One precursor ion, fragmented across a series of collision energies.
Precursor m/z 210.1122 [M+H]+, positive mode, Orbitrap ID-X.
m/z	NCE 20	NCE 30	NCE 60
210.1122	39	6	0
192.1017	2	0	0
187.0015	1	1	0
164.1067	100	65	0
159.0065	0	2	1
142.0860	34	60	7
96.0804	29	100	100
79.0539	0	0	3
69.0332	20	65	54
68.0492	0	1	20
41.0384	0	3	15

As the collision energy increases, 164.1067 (C10H14NO+) gives way to 96.0804 (C6H10N+) as the dominant ion.
FORMULA	C11H15NO3
SMILES	O=C(O)C1C2CCC(C2)N1C(=O)C1CC1
